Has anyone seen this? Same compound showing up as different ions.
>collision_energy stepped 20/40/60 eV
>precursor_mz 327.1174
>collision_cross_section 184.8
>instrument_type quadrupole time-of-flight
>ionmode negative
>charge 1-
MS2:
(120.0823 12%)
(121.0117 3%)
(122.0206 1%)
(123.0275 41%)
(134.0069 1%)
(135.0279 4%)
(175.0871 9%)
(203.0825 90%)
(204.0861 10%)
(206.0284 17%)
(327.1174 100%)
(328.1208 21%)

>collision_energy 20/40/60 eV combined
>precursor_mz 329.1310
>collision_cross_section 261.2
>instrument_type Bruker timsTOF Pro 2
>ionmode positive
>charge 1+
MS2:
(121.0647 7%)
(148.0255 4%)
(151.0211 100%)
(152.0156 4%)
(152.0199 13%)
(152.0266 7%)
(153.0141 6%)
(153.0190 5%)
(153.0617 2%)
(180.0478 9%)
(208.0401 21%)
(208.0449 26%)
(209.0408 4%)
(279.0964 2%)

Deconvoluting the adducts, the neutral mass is 328.1247 from 327.1174 as [M-H]-; 328.1237 from 329.1310 as [M+H]+.
{"formula": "C18H20N2O2S", "fragments": "from the [M+H]+ precursor, 180.0478 C9H10NOS+; 152.0156 C7H6NOS+; 151.0211 C8H7OS+", "smiles": "CCc1ccccc1NC(=O)CNC(=O)c1cc2c(s1)CCC2"}
